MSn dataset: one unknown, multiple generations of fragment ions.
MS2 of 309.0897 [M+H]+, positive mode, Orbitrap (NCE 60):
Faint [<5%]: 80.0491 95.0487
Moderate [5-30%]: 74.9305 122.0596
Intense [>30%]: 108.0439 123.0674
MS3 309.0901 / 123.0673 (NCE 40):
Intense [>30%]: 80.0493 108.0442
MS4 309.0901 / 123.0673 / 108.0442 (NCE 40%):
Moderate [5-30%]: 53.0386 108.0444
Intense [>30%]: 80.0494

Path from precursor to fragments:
C14H17N2O4S+, minus C7H8NO3S gives C7H9NO+, minus CH3 gives C6H6NO+
- Write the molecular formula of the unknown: C14H16N2O4S
- Elucidated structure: COc1ccc(NS(=O)(=O)c2cc(N)ccc2OC)cc1
